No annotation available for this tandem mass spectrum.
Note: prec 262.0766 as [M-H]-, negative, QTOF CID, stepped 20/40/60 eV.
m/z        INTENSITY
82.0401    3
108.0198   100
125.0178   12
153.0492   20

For [M-H]- the neutral molecule weighs 262.0766 + 1.0073 = 263.0839.
21 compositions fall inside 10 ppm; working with C11H13N5OS (-0.8 ppm; RDBE 8).
MS2 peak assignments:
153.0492 C7H9N2S-, loss of C4H3N3O
125.0178 C5H5N2S-, loss of C6H7N3O
108.0198 C4H2N3O-, loss of C7H10N2S
82.0401 C3H4N3-, loss of C8H8N2OS
For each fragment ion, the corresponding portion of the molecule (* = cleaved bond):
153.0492 *Nc1nc(C2CCC2)cs1
108.0198 *C(=O)Nc1cc[nH]n1
82.0401 *Nc1cc[nH]n1
Our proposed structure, O=C(Nc1cc[nH]n1)Nc1nc(C2CCC2)cs1, matches the formula C11H13N5OS.
